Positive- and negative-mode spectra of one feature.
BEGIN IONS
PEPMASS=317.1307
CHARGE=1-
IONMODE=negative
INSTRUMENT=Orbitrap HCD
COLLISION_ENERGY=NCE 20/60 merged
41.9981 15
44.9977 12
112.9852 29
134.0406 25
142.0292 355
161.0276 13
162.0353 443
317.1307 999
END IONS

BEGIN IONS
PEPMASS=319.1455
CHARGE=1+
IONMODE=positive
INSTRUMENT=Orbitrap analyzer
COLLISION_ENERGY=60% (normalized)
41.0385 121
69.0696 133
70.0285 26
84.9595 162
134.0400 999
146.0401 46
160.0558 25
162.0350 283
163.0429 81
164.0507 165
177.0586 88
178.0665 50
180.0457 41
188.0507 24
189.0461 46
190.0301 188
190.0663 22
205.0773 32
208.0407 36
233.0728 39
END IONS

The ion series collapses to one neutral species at 318.1380 from 317.1307 as [M-H]-, 318.1382 from 319.1455 as [M+H]+.
- Deduce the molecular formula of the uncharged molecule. C17H19FN2O3
- Major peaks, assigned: from the [M+H]+ precursor, 190.0301 C10H5FNO2+, 164.0507 C9H7FNO+, 162.0350 C9H5FNO+, 134.0400 C8H5FN+, 69.0696 C5H9+
- Structure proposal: CCC1(C)COCCN1C(=O)c1cc(=O)[nH]c2ccc(F)cc12
